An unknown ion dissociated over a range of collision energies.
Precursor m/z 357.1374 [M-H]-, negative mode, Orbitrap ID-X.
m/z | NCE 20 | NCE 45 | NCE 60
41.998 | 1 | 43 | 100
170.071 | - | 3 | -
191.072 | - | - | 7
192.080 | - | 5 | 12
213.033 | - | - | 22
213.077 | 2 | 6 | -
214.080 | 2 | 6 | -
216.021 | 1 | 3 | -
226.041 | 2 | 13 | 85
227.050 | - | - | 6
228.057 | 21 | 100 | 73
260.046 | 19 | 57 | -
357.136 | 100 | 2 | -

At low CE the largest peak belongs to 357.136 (C20H22ClN2O2-); by high CE, 41.998 (CNO-) is largest.
fragments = 228.057 C14H11ClN-; 41.998 CNO-
formula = C20H23ClN2O2
smiles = CC(C(=O)NC(CO)C(C)C)c1ccc2c(c1)[nH]c1ccc(Cl)cc12
